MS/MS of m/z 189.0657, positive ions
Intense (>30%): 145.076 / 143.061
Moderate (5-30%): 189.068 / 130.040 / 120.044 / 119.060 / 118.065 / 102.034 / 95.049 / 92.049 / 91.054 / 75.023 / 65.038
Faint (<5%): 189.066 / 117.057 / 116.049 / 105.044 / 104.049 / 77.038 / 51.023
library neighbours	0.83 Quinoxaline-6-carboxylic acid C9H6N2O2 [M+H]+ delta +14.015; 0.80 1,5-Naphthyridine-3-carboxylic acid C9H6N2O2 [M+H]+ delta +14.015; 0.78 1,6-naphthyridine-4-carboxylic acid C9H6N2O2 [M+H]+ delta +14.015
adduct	[M+H]+
formula	C10H8N2O2
fragments	143.061 C9H7N2+; 77.038 C6H5+
diagnostic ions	77.038 = phenyl
smiles	Cc1nc2ccccc2nc1C(=O)O
name	3-methylquinoxaline-2-carboxylic acid
instrument	Orbitrap ID-X
collision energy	NCE 20/30/60 merged
